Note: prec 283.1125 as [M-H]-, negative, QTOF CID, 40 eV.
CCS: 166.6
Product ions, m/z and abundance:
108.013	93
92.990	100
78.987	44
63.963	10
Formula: C13H20N2O3S
Smiles: CCCC(NC(=O)CS(=O)(=O)NC)c1ccccc1
